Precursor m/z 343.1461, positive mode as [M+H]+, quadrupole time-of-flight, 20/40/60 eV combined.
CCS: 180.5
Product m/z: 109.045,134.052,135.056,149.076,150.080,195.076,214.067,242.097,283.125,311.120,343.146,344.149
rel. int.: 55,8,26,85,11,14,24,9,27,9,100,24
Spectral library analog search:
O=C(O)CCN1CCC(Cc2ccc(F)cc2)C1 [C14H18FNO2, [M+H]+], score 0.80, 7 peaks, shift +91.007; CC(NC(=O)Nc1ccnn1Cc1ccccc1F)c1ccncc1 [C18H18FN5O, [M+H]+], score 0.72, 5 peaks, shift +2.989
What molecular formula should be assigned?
C19H19FN2O3
Structure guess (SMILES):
COC(=O)c1cc(C(=O)N(C)C(c2ccc(F)cc2)C2CC2)ccn1
